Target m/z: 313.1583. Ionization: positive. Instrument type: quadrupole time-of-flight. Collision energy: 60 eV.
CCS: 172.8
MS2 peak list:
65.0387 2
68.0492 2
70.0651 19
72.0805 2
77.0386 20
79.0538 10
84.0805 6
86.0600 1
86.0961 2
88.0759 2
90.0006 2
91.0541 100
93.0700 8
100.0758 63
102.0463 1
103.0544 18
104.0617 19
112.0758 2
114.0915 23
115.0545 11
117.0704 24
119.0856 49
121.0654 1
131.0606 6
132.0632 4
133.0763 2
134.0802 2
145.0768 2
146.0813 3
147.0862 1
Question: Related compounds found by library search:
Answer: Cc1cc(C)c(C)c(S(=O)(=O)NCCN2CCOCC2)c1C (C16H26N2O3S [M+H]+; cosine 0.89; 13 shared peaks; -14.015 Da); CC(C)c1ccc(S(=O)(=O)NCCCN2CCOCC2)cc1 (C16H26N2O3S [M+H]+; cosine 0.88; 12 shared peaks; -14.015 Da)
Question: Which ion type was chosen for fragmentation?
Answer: [M+H]+
Question: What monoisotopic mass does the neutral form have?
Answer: 312.1508
Question: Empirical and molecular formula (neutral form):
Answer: C15H24N2O3S
Question: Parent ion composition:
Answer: C15H25N2O3S+
Question: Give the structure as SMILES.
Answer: Cc1cc(C)c(S(=O)(=O)NCCN2CCOCC2)cc1C
